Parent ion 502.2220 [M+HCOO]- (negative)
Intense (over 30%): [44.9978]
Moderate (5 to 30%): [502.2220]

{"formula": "C24H32ClN5O2", "class": "Diazinanes / Piperazines", "smiles": "CC(C)NCC(C(=O)N1CCN(c2ncnc3c2C(C)CC3O)CC1)c1ccc(Cl)cc1", "name": "Ipatasertib", "instrument": "Orbitrap ID-X", "collision_energy": "NCE 15%"}
